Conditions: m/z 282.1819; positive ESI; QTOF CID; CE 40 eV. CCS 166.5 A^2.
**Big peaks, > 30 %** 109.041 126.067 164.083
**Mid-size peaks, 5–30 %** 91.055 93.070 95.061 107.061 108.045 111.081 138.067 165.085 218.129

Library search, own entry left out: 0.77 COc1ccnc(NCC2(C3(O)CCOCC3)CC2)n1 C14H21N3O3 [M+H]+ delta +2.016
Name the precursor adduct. [M+H]+
neutral_monoisotopic_mass: 281.1739
Empirical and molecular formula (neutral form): C14H23N3O3
Looking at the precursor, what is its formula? C14H24N3O3+
Main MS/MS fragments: 164.083 C8H10N3O+, 138.067 C6H8N3O+, 126.067 C5H8N3O+, 111.081 C7H11O+, 109.041 C5H5N2O+
Candidate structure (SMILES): CCOC1CC(O)(CNc2nccc(OC)n2)C1(C)C
So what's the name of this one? 3-ethoxy-1-{[(4-methoxypyrimidin-2-yl)amino]methyl}-2,2-dimethylcyclobutan-1-ol
